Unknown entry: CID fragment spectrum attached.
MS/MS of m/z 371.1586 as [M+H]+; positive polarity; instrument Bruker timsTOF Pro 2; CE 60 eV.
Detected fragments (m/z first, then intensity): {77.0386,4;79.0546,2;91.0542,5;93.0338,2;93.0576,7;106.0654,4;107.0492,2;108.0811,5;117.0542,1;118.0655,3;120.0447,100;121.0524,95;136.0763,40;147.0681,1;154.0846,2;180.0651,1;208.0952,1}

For [M+H]+ the neutral molecule weighs 371.1586 - 1.0073 = 370.1513.
Formula: C18H21F3N2O3, +2.4 ppm, RDBE 8 (one of 86 candidates at 10 ppm).
Interpretation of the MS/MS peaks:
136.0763 C8H10NO+, loss of C10H12F3NO2
121.0524 C7H7NO+, loss of C11H15F3NO2
120.0447 C7H6NO+, loss of C11H16F3NO2
108.0811 C7H10N+, loss of C11H12F3NO3
106.0654 C7H8N+, loss of C11H14F3NO3
93.0576 C6H7N+, loss of C12H15F3NO3
91.0542 C7H7+, loss of C11H15F3N2O3
Fragmentation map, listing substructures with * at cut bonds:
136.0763 *CN(*)c1ccccc1OC
121.0524 *N(*)c1ccccc1OC
120.0447 *N(*)c1ccccc1OC
The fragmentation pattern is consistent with COc1ccccc1N1CC(C(=O)N2CCC(C(F)(F)F)CC2)CC1=O, formula C18H21F3N2O3.
